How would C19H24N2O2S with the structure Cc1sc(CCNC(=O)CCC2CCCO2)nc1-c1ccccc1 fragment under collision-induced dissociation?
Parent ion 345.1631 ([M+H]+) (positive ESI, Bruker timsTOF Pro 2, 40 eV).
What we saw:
81.0699:4[C6H9+] 85.0285:8[C4H5O2+] 127.0759:9[C7H11O2+] 134.0193:2 149.0425:5 190.0695:11[C11H12NS+] 202.0693:100[C12H12NS+] 204.0667:5 219.0957:4[C12H15N2S+]
Ion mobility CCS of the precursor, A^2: 183.3
